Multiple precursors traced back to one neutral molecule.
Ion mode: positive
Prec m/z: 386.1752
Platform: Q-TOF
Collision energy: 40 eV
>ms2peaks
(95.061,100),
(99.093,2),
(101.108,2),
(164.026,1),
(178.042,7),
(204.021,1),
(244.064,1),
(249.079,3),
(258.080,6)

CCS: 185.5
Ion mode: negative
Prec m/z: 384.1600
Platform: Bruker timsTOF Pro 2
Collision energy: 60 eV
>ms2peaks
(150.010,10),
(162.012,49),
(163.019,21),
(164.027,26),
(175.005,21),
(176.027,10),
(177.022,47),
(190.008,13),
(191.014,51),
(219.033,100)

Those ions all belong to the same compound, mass 385.1679 from 386.1752 as [M+H]+, 385.1673 from 384.1600 as [M-H]-.
Formula: C20H24ClN5O
Fragments: from the [M+H]+ precursor, 258.080 C14H13ClN3+; 95.061 C5H7N2+
Smiles: Cn1cc(CN2CCCN(C(=O)Cc3c[nH]c4ccc(Cl)cc34)CC2)cn1
